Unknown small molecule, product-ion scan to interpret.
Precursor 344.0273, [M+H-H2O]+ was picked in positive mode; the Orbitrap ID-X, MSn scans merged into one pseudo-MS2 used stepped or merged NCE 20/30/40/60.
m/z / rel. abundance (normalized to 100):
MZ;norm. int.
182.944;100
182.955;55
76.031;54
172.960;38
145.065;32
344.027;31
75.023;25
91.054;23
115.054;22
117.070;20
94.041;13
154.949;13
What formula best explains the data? C17H16BrNO3. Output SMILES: O=C(NCC1(O)CCOc2ccccc21)c1cccc(Br)c1.
